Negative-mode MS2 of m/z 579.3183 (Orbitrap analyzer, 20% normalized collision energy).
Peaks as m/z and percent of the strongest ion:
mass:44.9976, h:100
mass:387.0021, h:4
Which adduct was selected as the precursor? [M+HCOO]-. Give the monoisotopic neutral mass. 534.3193. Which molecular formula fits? C30H46O8. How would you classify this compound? Lipids and lipid-like molecules / Steroids and steroid derivatives. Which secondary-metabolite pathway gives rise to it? Terpenoids / Steroids. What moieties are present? lactone, alcohol, methoxy, steroid-type tetracycle. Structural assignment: COC1CC(OC2CCC3(C)C4CCC5(C)C(C6=CC(=O)OC6)CCC5(O)C4CCC3(O)C2)OC(C)C1O. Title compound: Periplocymarin. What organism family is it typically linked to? Apocynaceae.
